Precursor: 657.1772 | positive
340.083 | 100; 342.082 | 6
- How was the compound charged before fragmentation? [2M+Na]+
- Elemental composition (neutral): C13H19NO6S
- Which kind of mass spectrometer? Bruker timsTOF Pro 2
- CE: 20 eV
- Collision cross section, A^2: 233.3
